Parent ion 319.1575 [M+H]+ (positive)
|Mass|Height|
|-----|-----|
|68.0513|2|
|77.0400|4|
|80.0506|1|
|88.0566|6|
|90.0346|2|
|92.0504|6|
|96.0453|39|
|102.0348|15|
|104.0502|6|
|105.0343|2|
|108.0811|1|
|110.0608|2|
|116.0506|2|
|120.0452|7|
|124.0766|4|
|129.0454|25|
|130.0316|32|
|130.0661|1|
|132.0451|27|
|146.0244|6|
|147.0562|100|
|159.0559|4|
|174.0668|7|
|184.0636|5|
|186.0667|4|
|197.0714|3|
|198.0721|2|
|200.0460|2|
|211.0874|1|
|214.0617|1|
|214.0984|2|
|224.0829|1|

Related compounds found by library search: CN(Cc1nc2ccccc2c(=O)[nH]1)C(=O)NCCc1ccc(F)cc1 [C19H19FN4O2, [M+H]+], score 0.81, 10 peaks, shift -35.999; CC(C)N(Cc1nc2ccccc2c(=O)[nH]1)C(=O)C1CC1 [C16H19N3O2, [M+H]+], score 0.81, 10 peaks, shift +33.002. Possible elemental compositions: C9H19FN10S (+1.0 ppm), C16H19FN4O2 (+3.2 ppm), C12H24F2O7 (+3.8 ppm), C17H28Cl2O (-4.7 ppm); 37 CHNOPSFCl formulas within 10 ppm. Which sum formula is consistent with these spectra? C16H19FN4O2. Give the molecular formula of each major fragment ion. 129.0454 C5H6FN2O+, 104.0502 C4H7FNO+, 102.0348 C4H5FNO+. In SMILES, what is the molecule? CCN(Cc1nc2ccccc2c(=O)[nH]1)C(=O)C1(F)CCNC1. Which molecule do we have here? N-ethyl-3-fluoro-N-[(4-oxo-3,4-dihydroquinazolin-2-yl)methyl]pyrrolidine-3-carboxamide. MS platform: Bruker timsTOF Pro 2. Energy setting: 60 eV. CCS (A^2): 169.3.
